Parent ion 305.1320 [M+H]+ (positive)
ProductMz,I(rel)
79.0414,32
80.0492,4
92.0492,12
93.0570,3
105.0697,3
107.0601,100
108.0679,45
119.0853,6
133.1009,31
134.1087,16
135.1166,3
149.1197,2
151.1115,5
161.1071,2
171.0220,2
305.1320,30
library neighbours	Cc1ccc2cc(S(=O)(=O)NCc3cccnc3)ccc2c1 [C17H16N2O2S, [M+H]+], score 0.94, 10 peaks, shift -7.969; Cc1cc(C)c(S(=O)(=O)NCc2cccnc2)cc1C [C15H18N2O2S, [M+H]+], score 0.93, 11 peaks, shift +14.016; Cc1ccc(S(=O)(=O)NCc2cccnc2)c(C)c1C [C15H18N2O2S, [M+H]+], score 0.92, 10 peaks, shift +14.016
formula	C16H20N2O2S
precursor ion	C16H21N2O2S+
smiles	Cc1cc(S(=O)(=O)NCc2cccnc2)c(C)c(C)c1C
instrument	Orbitrap ID-X
collision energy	NCE 45
